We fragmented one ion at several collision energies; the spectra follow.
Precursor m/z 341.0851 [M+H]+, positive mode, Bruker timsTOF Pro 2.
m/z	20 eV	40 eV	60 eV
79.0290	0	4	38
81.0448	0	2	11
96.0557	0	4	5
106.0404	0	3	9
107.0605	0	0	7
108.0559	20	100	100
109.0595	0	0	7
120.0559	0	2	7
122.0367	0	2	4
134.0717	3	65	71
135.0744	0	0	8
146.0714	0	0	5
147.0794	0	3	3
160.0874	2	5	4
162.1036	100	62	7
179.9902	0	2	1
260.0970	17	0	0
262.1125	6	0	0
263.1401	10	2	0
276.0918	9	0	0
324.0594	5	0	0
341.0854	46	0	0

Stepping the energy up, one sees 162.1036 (C9H12N3+) lose its lead to 108.0559 (C5H6N3+).
Peak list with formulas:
260.0970 C12H14N5S+, 162.1036 C9H12N3+, 134.0717 C7H8N3+, 108.0559 C5H6N3+, 81.0448 C4H5N2+, 79.0290 C4H3N2+
Molecular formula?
C12H16N6O2S2
Tentative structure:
NS(=O)(=O)c1cnc(NC2CCN(c3ncccn3)CC2)s1
